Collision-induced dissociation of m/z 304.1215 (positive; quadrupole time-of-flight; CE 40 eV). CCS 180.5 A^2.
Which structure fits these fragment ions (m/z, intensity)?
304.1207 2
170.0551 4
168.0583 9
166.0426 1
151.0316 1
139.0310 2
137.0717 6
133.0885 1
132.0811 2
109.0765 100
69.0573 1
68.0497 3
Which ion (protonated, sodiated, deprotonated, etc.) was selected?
[M+H]+
Neutral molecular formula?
C16H18ClN3O
Resolved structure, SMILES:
Cc1n[nH]c(C)c1CC(=O)N1CCc2cc(Cl)ccc2C1
